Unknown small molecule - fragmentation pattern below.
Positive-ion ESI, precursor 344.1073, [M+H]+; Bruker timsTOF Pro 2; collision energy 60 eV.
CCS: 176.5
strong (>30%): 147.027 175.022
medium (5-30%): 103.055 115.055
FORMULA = C17H17N3O3S
SMILES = Cc1noc(C2CC(O)CN2C(=O)c2sc3ccccc3c2C)n1
